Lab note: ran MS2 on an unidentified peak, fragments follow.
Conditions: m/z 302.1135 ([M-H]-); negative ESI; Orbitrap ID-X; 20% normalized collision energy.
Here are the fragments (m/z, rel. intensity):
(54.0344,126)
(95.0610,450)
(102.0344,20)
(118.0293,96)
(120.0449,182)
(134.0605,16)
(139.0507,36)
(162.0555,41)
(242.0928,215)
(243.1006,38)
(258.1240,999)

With [M-H]- as the ion type, we get M = 302.1135 + 1.0073 = 303.1208.
Got 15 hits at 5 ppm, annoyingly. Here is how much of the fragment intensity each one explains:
C9H18N7O3P -0.3 ppm, 55%
C10H18ClN7O2 -0.9 ppm, 55%
C15H17N3O4 -3.7 ppm, 100%
C13H16F3N3O2 +4.3 ppm, 44%
C7H19ClFN7O3 -4.7 ppm, 65%
Formula C15H17N3O4 matches the most product ion signal (-3.7 ppm, 9 rings plus double bonds).
MS2 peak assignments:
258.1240 C14H16N3O2-, loss of carbon dioxide (CO2)
242.0928 C13H12N3O2-, loss of C2H4O2
162.0555 C9H8NO2-, loss of C6H8N2O2
120.0449 C7H6NO-, loss of C8H10N2O3
118.0293 C7H4NO-, loss of C8H12N2O3
95.0610 C5H7N2-, loss of C10H9NO4
Cleaved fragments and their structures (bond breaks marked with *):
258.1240 *C(NC(=O)c1cc(C)nn1C)c1ccc(OC)cc1
95.0610 *c1cc(C)nn1C
Hence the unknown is COc1ccc(C(NC(=O)c2cc(C)nn2C)C(=O)O)cc1, corresponding to C15H17N3O4.
